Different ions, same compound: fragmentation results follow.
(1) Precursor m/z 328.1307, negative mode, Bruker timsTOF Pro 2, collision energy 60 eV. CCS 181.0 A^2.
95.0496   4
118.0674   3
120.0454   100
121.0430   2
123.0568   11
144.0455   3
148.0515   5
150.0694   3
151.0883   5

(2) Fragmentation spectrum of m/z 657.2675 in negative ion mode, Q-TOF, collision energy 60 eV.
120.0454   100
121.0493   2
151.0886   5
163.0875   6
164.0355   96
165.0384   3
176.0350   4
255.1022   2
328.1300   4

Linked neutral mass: 329.1380 from 328.1307 as [M-H]-; 329.1374 from 657.2675 as [2M-H]-
Question: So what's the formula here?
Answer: C17H19N3O4
Question: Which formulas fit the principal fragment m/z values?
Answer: from the [M-H]- precursor, 151.0883 C8H11N2O-; 148.0515 C7H6N3O-; 123.0568 C6H7N2O-; 120.0454 C7H6NO-; 95.0496 C6H7O-
Question: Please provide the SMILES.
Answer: CCc1n[nH]c(=O)c(CNC(=O)c2cccc(C(=O)O)c2)c1CC
